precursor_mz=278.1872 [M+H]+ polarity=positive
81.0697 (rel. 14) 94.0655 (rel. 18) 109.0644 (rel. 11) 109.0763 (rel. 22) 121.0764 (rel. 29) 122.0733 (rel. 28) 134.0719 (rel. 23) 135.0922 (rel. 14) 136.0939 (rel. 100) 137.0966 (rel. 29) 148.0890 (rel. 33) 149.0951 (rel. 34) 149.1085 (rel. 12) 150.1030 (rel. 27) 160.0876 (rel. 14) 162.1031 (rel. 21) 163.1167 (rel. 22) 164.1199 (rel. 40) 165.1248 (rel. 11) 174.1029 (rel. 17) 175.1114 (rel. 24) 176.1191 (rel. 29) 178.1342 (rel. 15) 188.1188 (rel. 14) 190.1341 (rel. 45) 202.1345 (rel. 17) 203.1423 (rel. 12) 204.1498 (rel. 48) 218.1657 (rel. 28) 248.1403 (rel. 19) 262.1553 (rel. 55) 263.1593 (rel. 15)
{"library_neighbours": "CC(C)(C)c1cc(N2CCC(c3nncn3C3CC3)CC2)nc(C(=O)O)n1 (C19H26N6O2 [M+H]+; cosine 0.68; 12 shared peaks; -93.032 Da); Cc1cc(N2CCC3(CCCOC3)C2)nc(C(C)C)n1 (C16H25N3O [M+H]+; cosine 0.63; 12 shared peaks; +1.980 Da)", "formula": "C15H23N3O2", "fragments": "262.1553 C14H20N3O2+, 204.1498 C12H18N3+, 190.1341 C11H16N3+, 164.1199 C9H14N3+, 148.0890 C8H10N3+", "groups": "carboxylic acid, piperidine, pyrimidine", "smiles": "CC(C)(C)c1cc(N2CCCCC2CC(=O)O)ncn1", "instrument": "Bruker timsTOF Pro 2", "collision_energy": "60 eV", "ccs": "166.8"}
